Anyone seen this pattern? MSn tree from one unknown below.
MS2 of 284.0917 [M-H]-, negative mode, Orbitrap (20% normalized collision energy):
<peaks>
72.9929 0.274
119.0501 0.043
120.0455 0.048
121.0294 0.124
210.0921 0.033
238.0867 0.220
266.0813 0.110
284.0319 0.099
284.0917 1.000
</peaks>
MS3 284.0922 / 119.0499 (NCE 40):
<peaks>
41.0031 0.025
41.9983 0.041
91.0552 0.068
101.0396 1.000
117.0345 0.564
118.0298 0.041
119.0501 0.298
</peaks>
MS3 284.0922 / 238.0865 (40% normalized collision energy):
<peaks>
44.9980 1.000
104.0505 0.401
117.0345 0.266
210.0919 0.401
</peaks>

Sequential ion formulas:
C16H14NO4-, minus C8H7NO3 gives C8H7O-
C16H14NO4-, minus CH2O2 gives C15H12NO2-
Proposed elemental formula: C16H15NO4
Which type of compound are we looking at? Benzoic acids and derivatives
Deduced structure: O=C(NC(c1ccccc1)C(O)C(=O)O)c1ccccc1
